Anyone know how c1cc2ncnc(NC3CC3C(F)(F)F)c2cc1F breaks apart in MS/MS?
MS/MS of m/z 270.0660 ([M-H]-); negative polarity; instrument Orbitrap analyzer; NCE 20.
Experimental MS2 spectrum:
over 30%: 250.059 [C12H7F3N3-]
5 to 30%: 84.025 [C4H3FN-] 210.047 [C12H5FN3-] 230.053 [C12H6F2N3-]
up to 5%: 270.065 [C12H8F4N3-]
